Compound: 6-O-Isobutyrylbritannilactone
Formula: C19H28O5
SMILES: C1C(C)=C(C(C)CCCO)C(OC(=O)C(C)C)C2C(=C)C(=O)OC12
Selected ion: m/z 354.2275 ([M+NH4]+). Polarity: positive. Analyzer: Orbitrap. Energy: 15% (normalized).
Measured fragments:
abundant, above 30% of base peak: 231.139 / 185.133 / 249.149 / 213.128. less abundant, 5-30%: 175.076 / 203.144 / 195.117 / 189.091.
